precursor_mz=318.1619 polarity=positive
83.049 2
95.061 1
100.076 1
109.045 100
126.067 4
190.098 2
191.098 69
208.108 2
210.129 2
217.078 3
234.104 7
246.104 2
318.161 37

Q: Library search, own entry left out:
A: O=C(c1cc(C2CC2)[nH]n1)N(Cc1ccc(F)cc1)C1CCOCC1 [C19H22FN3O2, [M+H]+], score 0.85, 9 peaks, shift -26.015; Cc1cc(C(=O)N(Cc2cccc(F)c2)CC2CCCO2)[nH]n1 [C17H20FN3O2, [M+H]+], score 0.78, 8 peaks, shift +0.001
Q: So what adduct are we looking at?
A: [M+H]+
Q: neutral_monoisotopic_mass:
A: 317.1540
Q: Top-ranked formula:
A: C17H20FN3O2
Q: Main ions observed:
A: 234.104 C12H13FN3O+; 217.078 C12H10FN2O+; 126.067 C5H8N3O+; 109.045 C7H6F+
Q: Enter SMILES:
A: Cc1nc(C(=O)N(Cc2ccc(F)cc2)C2CCOCC2)c[nH]1
Q: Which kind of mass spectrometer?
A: Bruker timsTOF Pro 2
Q: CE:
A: 20 eV
Q: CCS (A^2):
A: 179.7
